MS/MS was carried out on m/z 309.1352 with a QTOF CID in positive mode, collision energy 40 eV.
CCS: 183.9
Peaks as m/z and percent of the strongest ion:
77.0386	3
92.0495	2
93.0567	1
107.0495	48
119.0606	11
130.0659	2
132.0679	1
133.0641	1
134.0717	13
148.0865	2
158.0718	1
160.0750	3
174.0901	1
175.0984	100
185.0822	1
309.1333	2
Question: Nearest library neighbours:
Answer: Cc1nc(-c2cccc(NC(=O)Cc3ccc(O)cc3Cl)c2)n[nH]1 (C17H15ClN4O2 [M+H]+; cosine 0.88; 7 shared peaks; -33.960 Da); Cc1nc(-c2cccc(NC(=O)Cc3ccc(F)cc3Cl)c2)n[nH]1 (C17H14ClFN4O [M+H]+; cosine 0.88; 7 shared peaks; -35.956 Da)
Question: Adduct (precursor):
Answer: [M+H]+
Question: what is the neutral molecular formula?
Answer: C17H16N4O2
Question: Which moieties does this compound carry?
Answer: amide, phenol, benzene ring
Question: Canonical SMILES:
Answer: Cn1cnc(-c2cccc(NC(=O)Cc3ccc(O)cc3)c2)n1
